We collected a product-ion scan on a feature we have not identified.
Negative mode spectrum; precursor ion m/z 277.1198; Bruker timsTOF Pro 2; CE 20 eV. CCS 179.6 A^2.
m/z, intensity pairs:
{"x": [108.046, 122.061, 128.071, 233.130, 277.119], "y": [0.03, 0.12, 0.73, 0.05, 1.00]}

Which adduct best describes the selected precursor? [M-H]-. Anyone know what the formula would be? C14H18N2O4. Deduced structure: Cc1cccn(CC(=O)N2CCC(C(=O)O)CC2)c1=O. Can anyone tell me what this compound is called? 1-[2-(3-methyl-2-oxo-1,2-dihydropyridin-1-yl)acetyl]piperidine-4-carboxylic acid.
